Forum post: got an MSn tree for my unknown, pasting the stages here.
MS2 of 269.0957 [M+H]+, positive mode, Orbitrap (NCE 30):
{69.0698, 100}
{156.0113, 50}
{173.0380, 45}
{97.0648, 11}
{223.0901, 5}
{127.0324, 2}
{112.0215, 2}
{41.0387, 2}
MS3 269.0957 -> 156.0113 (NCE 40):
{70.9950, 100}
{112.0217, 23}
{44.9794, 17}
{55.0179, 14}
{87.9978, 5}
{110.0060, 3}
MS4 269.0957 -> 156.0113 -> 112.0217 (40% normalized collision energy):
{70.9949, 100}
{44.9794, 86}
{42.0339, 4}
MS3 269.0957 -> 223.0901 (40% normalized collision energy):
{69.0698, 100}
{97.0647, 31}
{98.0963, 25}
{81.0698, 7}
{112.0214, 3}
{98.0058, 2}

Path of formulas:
C12H17N2O3S+ -(C6H11NO)-> C6H6NO2S+ -(CO2)-> C5H6NS+
C12H17N2O3S+ -(CH2O2)-> C11H15N2OS+
Formula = C12H16N2O3S
Smiles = O=C(O)Cc1csc(CNC(=O)C2CCCC2)n1
